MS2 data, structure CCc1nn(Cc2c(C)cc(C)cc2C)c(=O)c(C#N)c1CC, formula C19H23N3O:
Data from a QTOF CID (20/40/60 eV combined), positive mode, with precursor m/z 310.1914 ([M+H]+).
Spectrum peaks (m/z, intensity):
S (above 30% of base peak): m/z 133.1019 [C10H13+]
M (5-30%): m/z 91.0549 [C7H7+], 105.0699 [C8H9+], 117.0702 [C9H9+]
W (below 5%): m/z 103.0544 [C8H7+], 115.0538 [C9H7+], 116.0610 [C9H8+], 118.0801
CCS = 261.5
